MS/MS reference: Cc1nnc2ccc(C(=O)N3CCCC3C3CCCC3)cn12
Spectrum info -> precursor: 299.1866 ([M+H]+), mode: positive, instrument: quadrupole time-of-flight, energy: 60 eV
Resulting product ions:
-----
92.0372=52%
93.0450=40%
105.0450=24%
110.0717=41%
132.0575=34% C7H6N3+
133.0640=86% C9H9O+
134.0714=100% C7H8N3+
162.0665=29% C8H8N3O+
-----
